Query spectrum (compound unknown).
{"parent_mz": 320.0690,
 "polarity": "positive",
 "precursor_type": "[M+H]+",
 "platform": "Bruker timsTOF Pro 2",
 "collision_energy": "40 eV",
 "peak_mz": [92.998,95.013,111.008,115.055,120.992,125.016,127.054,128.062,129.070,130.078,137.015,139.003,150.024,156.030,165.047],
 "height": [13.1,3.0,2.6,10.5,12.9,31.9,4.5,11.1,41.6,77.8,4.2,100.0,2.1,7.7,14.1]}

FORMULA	C16H14ClNO4
GROUPS	carboxylic acid, amide, benzene ring, furan, aryl chloride
SMILES	O=C(O)c1coc(C(=O)NCC2(c3ccccc3Cl)CC2)c1
